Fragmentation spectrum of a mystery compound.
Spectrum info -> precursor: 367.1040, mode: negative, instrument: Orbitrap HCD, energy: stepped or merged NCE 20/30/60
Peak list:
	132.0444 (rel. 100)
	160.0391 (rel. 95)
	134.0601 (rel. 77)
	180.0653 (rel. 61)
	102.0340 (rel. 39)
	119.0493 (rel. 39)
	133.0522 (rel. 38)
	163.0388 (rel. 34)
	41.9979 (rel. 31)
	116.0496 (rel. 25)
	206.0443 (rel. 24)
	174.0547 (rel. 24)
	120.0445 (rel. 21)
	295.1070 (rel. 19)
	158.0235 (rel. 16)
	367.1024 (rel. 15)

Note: [M-H]- assumed; M = 367.1040 + 1.0073 = 368.1113 Da.
Formula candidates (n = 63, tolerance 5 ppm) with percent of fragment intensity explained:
C14H20F3N2O4P 0.0 ppm, 98%
C13H17ClN8O3 +0.2 ppm, 97%
C16H18F2N4O2S -1.6 ppm, 100%
C18H16N4O5 -2.2 ppm, 100%
Equal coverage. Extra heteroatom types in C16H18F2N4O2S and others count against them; C18H16N4O5 stands (-2.2 ppm, RDBE 13).
Breaking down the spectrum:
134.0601 C8H8NO-, loss of C10H7N3O4
132.0444 C8H6NO-, loss of C10H9N3O4
119.0493 C8H7O-, loss of C10H8N4O4
116.0496 C8H6N-, loss of C10H9N3O5
41.9979 CNO-, loss of C17H15N3O4; cyanate
Putative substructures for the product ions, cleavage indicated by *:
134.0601 *NC(*)Cc1ccc(O)cc1
132.0444 *NC(*)Cc1ccc(O)cc1
119.0493 *C(*)Cc1ccc(O)cc1
Annotation: O=C(Cn1nnc2ccccc2c1=O)NC(Cc1ccc(O)cc1)C(=O)O, C18H16N4O5
